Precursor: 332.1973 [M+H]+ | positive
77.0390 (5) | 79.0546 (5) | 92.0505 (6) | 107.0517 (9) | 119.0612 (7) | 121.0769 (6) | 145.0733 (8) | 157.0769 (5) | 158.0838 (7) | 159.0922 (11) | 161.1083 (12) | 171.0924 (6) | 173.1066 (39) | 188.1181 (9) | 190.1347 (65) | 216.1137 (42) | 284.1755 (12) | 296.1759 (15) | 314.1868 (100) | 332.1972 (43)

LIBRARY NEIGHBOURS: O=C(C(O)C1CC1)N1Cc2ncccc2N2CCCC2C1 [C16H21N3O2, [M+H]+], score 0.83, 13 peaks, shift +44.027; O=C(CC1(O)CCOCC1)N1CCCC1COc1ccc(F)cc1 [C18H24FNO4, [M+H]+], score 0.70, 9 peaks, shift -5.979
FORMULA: C18H25N3O3
FRAGMENTS: 314.1868 C18H24N3O2+; 296.1759 C18H22N3O+; 216.1137 C12H14N3O+; 190.1347 C11H16N3+; 173.1066 C11H13N2+
SMILES: O=C(CC1(O)CCOCC1)N1Cc2ncccc2N2CCCC2C1
INSTRUMENT: Bruker timsTOF Pro 2
COLLISION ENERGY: stepped 20/40/60 eV
CCS: 176.2
